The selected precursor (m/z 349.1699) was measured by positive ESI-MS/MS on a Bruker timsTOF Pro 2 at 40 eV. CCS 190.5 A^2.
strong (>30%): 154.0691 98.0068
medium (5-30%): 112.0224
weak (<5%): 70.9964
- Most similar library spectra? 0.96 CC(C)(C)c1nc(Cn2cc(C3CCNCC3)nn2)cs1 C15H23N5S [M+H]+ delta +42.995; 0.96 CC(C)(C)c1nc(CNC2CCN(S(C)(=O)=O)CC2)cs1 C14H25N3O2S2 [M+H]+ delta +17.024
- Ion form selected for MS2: [M+H]+
- Assigned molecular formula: C17H24N4O2S
- Main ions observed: 154.0691 C8H12NS+, 98.0068 C4H4NS+
- Identify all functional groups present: amide; tertiary amine; piperazine; thiazole
- SMILES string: Cc1cc(C(=O)N2CCN(Cc3csc(C(C)(C)C)n3)CC2)on1
- Name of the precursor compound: 1-[(2-tert-butyl-1,3-thiazol-4-yl)methyl]-4-(3-methyl-1,2-oxazole-5-carbonyl)piperazine
